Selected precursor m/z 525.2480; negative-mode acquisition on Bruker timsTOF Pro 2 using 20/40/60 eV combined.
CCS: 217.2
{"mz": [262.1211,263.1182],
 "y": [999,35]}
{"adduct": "[2M-H]-", "neutral_mass": "263.1270", "formula": "C13H17N3O3", "precursor_ion": "C26H33N6O6-", "fragments": "262.1211 C13H16N3O3-", "groups": "amide, tertiary amine, pyridine, morpholine, pyrrolidine", "smiles": "CN1CCOC2CN(C(=O)c3cncc(O)c3)CC21"}
